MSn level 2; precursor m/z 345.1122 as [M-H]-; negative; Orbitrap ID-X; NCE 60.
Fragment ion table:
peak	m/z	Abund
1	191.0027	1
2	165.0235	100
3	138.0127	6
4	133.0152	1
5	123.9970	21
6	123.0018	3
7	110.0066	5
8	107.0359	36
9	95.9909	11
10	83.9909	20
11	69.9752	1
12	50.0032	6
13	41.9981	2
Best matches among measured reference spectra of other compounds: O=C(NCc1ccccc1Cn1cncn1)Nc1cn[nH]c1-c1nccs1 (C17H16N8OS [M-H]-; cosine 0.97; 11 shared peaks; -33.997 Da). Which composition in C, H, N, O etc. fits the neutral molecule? C15H18N6O2S. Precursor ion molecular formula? C15H17N6O2S-. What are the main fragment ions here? 165.0235 C6H5N4S-; 107.0359 C4H3N4-; 83.9909 C3H2NS-. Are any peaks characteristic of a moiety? 41.9981 = cyanate. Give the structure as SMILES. O=C1CCC(NC(=O)Nc2cn[nH]c2-c2nccs2)C2(CCC2)N1.
